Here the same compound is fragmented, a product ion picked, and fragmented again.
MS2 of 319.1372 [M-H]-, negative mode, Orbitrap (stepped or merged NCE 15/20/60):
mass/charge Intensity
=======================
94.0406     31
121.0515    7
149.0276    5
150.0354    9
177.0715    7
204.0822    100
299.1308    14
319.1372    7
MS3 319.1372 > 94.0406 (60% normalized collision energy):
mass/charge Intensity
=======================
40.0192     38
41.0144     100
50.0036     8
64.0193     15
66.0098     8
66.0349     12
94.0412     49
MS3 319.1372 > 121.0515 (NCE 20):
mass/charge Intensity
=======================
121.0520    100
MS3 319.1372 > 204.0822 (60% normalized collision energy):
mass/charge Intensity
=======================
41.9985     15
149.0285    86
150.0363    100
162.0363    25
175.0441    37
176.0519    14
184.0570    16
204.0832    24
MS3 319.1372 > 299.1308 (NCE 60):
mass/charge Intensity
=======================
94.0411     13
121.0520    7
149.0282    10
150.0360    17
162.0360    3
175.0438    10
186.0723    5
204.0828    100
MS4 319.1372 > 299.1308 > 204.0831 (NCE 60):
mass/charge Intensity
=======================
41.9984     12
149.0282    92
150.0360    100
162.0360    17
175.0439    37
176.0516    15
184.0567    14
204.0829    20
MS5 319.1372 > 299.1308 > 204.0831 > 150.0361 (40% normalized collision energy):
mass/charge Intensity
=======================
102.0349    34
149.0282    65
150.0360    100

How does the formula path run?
C16H17F2N4O- -(C12H13F2NO)-> C4H4N3-
C16H17F2N4O- -(C11H12F2O)-> C5H5N4-
C16H17F2N4O- -(FH)-> C16H16FN4O- -(C4H5N3)-> C12H11FNO- -(C4H6)-> C8H5FNO-
Question: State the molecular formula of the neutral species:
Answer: C16H18F2N4O
Question: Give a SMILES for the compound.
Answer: CC(NC(=O)C1(c2ccc(F)cc2F)CCCC1)c1ncn[nH]1
